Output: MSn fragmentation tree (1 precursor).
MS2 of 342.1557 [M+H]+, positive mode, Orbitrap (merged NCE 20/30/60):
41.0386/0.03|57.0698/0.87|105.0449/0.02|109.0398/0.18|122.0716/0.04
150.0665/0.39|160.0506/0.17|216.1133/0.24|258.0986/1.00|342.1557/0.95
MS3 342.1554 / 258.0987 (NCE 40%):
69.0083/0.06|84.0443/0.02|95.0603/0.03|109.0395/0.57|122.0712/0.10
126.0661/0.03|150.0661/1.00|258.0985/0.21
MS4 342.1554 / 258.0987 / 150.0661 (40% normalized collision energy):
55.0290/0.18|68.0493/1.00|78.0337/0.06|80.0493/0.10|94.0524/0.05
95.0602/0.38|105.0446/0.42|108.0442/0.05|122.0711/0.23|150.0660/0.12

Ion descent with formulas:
C17H20N5O3+, minus C5H8O gives C12H12N5O2+, minus C5H4N2O gives C7H8N3O+
Formula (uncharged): C17H19N5O3
Can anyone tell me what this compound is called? N-(3-(furan-2-yl)-1-(4-methyl-6-oxo-1,6-dihydropyrimidin-2-yl)-1H-pyrazol-5-yl)pivalamide
Structural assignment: [nH]1c(C)cc(=O)nc1-n1nc(-c2ccco2)cc1NC(=O)C(C)(C)C
